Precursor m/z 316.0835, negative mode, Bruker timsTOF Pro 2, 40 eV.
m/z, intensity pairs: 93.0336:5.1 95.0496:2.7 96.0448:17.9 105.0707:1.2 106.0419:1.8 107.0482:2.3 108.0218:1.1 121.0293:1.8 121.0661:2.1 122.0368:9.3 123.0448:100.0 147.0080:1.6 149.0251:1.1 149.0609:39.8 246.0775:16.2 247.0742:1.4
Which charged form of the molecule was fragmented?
[M-H]-
Give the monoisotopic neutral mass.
317.0899
Can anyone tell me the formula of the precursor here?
C16H14NO6-
What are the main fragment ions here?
246.0775 C13H12NO4-, 149.0609 C9H9O2-, 123.0448 C7H7O2-, 122.0368 C7H6O2-, 96.0448 C5H6NO-, 93.0336 C6H5O-
Looking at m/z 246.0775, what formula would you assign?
C13H12NO4-
Neutral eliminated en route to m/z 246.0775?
C3H2O2
Which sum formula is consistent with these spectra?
C16H15NO6
Hydrogen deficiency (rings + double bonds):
10
Substructures:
carboxylic acid, amide, benzene ring, furan
Please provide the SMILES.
O=C(Cc1ccc2c(c1)OCCO2)NCc1ccc(C(=O)O)o1
